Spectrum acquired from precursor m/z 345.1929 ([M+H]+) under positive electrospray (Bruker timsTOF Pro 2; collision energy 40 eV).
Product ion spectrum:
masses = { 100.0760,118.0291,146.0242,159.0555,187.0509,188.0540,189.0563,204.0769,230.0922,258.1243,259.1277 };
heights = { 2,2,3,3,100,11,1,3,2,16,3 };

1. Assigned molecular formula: C18H24N4O3
2. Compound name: 3-(5-methyl-1,3,4-oxadiazol-2-yl)-N-[4-(morpholin-4-yl)butan-2-yl]benzamide
3. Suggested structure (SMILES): Cc1nnc(-c2cccc(C(=O)NC(C)CCN3CCOCC3)c2)o1
